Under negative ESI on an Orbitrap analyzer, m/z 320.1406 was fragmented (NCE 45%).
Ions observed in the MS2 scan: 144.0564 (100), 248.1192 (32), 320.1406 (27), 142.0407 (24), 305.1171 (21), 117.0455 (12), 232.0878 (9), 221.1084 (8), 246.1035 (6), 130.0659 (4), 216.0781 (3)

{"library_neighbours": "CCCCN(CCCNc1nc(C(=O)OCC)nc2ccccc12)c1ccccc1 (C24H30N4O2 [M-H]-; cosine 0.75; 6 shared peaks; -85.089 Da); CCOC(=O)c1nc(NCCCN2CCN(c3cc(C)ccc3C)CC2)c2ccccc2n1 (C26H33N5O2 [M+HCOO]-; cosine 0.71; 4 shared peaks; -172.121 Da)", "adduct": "[M-H]-", "formula": "C19H19N3O2", "smiles": "C(C)(Nc1nc(C(=O)OCC)nc2ccccc12)c1ccccc1", "name": "ethyl 4-[(1-phenylethyl)amino]quinazoline-2-carboxylate"}
